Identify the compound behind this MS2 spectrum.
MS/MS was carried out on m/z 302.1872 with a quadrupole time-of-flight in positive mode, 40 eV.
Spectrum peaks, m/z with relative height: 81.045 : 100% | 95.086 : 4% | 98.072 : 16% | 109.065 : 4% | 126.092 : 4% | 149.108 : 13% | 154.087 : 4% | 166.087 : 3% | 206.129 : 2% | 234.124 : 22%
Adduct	[M+H]+
Neutral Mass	301.1790
Precursor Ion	C17H24N3O2+
Fragments	234.124 C12H16N3O2+; 166.087 C9H12NO2+; 154.087 C8H12NO2+; 149.108 C9H13N2+; 126.092 C7H12NO+; 109.065 C7H9O+; 95.086 C7H11+; 81.045 C4H5N2+
Formula	C17H23N3O2
Rdbe	8
Smiles	c1cc(CN2C(=O)CC3(CCCC3)C2=O)nn1C1CCCC1
